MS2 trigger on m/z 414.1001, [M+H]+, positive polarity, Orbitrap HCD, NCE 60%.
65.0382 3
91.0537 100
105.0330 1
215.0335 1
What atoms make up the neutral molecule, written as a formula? C21H19NO6S
Give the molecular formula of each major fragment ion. 91.0537 C7H7+
Which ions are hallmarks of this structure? 91.0537 = benzyl/tropylium
Q: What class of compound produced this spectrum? Carboxylic acids and derivatives
Output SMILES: O=C(Cc1cc(=O)oc2cc(O)ccc12)NC(CSCc1ccccc1)C(=O)O
Identify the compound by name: EiM07-29661
